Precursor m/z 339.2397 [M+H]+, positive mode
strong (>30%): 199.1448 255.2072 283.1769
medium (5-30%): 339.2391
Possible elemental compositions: C17H30N4O3 (+1.9 ppm), C15H32F2N4S (+2.5 ppm), C16H35ClN2O3 (-3.5 ppm), C17H33ClF2N2 (+7.1 ppm), C14H34N4O3S (-8.1 ppm); 18 CHNOPSFCl formulas within 10 ppm. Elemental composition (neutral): C17H30N4O3. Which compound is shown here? tert-butyl 5-[4-methyl-3-(3-methyl-1,2,4-oxadiazol-5-yl)piperazin-1-yl]pentanoate. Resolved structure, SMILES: Cc1noc(C2CN(CCCCC(=O)OC(C)(C)C)CCN2C)n1. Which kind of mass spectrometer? Bruker timsTOF Pro 2. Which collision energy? 20 eV. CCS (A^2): 179.0.
